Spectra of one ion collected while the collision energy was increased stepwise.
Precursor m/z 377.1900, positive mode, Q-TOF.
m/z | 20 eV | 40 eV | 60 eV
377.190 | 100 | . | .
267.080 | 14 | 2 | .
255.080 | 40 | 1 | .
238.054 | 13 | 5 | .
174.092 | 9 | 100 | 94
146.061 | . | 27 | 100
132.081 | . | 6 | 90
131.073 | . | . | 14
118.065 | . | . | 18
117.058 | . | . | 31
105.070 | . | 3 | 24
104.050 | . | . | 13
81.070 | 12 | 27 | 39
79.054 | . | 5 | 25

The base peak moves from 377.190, C20H29N2O3S+, at the lowest energy to 146.061, C9H8NO+, at the highest.
adduct	[M+H]+
formula	C20H28N2O3S
smiles	CC(=O)N1CCCc2ccc(S(=O)(=O)N3CCCC3C3CCCC3)cc21
